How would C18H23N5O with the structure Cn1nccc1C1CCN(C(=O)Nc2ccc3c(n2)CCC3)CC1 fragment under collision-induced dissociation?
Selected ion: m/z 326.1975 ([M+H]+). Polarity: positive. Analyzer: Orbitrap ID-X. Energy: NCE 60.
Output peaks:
55.054:27[C4H7+] 56.050:57[C3H6N+] 84.081:156[C5H10N+] 91.055:50 95.061:35[C5H7N2+] 136.076:627 161.072:999[C9H9N2O+] 166.135:62
